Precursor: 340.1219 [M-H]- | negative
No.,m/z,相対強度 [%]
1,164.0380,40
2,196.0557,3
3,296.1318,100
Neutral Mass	341.1297
Formula	C16H23NO5S
Smiles	Cc1cc(C)c(S(=O)(=O)N(C)C2CCOC2)c(C)c1CC(=O)O
Instrument	Orbitrap ID-X
Collision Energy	NCE 15
